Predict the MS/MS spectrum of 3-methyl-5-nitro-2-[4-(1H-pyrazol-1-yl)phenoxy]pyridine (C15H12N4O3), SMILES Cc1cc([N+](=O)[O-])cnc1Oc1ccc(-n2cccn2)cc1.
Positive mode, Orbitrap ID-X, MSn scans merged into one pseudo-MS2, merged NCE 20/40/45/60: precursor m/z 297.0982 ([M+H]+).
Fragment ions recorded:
**Tall [over 30%]** 297.098 [C15H13N4O3+]
**Medium [5 to 30%]** 160.063 [C9H8N2O+]	222.103 [C14H12N3+]	183.079	250.098 [C15H12N3O+]	144.068 [C9H8N2+]	131.060 [C8H7N2+]	132.068 [C8H8N2+]	143.060 [C9H7N2+]	251.105 [C15H13N3O+]	223.087	154.065 [C11H8N+]	170.071	195.092	89.039	104.049	167.073 [C12H9N+]	236.082 [C14H10N3O+]	196.087
**Short [up to 5%]** 223.111 [C14H13N3+]
